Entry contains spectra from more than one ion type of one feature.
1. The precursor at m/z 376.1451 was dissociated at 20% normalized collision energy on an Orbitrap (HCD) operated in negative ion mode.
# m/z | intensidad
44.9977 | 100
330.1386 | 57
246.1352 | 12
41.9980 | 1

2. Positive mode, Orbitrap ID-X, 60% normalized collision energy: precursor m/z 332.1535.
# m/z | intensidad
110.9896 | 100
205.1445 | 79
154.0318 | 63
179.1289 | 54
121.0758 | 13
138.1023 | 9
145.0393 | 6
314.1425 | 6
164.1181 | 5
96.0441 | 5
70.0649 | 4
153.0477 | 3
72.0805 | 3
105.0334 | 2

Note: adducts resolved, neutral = 331.1469 from 376.1451 as [M+HCOO]-; 331.1462 from 332.1535 as [M+H]+.
{"formula": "C16H21N5OS", "fragments": "from the [M+HCOO]- precursor, 330.1386 C16H20N5OS-, 246.1352 C12H16N5O-", "smiles": "Cc1nc(NCCNC(=O)c2cccs2)cc(N2CCCC2)n1"}
